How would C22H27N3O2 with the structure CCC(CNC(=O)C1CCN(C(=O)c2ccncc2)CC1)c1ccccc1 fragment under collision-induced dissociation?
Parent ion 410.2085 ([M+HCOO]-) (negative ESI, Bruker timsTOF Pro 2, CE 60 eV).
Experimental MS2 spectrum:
78.034	999	C5H4N-
80.051	241	C5H6N-
121.040	237	C6H5N2O-
169.077	386	C11H9N2-
189.103	429	C11H13N2O-
256.119	180
Collision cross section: 217.8
